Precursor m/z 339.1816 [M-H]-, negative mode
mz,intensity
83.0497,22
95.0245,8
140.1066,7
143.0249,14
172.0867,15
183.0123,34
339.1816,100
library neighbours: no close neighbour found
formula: C19H24N4O2
precursor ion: C19H23N4O2-
fragments: 172.0867 C10H10N3-, 140.1066 C6H12N4-, 95.0245 C4H3N2O-, 83.0497 C5H7O-
smiles: Cn1cc(NC(=O)N2CCOC3(CCCC3)C2)c(-c2ccccc2)n1
instrument: Orbitrap ID-X
collision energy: merged NCE 20/45/60
